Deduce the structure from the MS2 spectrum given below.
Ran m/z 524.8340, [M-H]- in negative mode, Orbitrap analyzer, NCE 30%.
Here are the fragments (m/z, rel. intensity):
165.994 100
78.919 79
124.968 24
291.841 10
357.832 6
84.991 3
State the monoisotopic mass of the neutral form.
525.8421
Q: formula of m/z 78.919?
Br-
Marker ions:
78.919 = bromide
Composition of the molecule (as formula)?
C13H6Br2F6N2O2S
Enter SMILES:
Cc1nc(C(F)(F)F)c(C(=O)Nc2c(Br)cc(OC(F)(F)F)cc2Br)s1
What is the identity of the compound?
Thifluzamide
